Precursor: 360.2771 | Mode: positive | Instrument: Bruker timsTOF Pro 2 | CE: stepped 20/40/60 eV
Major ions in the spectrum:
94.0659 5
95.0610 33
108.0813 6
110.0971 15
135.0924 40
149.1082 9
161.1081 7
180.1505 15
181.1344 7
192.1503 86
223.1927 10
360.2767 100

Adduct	[M+H]+
Precursor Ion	C20H34N5O+
Formula	C20H33N5O
Rdbe	7
Groups	tertiary amine; urea; piperidine; pyrazole
Smiles	CN(CC1CCCN(C)C1c1cnn(C)c1)C(=O)NCCC1=CCCC1
